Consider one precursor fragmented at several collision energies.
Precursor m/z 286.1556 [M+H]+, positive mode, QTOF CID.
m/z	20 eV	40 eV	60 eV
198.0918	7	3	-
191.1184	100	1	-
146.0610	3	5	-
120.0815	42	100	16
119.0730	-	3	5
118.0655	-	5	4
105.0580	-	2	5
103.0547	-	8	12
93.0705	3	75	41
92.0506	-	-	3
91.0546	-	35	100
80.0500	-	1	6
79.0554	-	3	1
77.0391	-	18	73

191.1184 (C11H15N2O+) rules the low-energy spectrum, and 91.0546 (C7H7+) rules the high-energy one.
Question: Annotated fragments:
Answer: 191.1184 C11H15N2O+, 120.0815 C8H10N+, 103.0547 C8H7+, 93.0705 C7H9+, 91.0546 C7H7+, 77.0391 C6H5+
Question: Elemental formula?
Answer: C16H19N3O2
Question: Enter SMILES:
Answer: CCNC(=O)NCc1ccc(Cn2ccccc2=O)cc1
